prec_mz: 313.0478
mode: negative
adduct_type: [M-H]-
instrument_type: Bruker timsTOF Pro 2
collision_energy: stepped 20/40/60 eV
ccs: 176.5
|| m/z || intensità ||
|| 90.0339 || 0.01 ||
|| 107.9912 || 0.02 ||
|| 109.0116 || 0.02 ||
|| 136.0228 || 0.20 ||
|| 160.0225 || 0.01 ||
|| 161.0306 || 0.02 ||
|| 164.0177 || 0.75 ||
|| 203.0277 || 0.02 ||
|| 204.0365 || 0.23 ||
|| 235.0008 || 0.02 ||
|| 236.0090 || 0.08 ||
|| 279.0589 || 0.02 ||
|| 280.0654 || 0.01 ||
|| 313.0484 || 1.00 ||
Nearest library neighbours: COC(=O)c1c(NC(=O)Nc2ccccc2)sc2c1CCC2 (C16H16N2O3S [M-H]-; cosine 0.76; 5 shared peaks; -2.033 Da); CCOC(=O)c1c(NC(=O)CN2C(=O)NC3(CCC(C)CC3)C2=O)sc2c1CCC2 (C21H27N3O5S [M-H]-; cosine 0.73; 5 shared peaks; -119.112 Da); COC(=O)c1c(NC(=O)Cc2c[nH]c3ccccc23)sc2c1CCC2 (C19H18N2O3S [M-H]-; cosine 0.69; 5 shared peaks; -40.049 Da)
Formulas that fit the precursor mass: C16H14N2OS2 (+1.0 ppm), C13H12F6S (-4.2 ppm), C9H11FN8S2 (+5.9 ppm); 84 CHNOPSFCl formulas within 10 ppm
Which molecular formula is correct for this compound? C16H14N2OS2
Which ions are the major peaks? 236.0090 C10H8N2OS2-; 204.0365 C10H8N2OS-
What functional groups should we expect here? thioether; benzene ring; thiophene; pyrimidine
Identify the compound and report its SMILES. [nH]1c(CSc2ccccc2)nc2sc3c(c2c1=O)CCC3
